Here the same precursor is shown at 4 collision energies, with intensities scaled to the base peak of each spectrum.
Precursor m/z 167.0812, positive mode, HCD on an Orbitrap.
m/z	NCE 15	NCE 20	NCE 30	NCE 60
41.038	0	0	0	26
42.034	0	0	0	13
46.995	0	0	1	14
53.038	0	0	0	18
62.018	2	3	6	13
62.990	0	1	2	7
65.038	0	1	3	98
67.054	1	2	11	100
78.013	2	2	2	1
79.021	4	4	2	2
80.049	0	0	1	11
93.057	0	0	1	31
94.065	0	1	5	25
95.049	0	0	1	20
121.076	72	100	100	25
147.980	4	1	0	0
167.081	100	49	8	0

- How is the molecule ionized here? [M+H]+
- Assign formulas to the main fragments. 121.076 C7H9N2+; 93.057 C6H7N+; 41.038 C3H5+
- Which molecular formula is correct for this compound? C8H10N2O2
- Structure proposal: O=C(O)Cn1cc(C2CC2)cn1
